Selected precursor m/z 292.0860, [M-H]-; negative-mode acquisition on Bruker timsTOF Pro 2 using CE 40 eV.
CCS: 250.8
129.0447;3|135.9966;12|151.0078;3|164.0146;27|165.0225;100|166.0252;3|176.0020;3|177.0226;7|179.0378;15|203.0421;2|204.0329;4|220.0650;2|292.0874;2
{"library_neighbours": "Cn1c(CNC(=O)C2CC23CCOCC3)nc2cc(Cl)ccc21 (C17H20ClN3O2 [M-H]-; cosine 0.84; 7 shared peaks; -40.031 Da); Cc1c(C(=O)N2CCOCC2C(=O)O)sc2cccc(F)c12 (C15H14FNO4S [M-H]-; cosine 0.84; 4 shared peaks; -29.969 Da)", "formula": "C14H16ClN3O2", "smiles": "C1CCN(Cc2nc3cc(Cl)ccc3n2C)C1C(=O)O"}
